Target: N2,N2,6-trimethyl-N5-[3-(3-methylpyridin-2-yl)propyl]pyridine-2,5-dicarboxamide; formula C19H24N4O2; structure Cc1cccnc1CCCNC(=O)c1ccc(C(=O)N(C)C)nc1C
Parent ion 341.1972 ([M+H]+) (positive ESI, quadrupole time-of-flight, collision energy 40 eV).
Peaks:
92.050	6	C6H6N+
94.066	5	C6H8N+
105.034	2	C7H5O+
106.065	5	C7H8N+
120.045	8	C7H6NO+
122.061	7	C7H8NO+
134.097	100	C9H12N+
148.040	7	C8H6NO2+
148.063	3	C8H8N2O+
163.087	31	C9H11N2O+
177.103	19	C10H13N2O+
191.082	53	C10H11N2O2+
268.145	4	C16H18N3O+
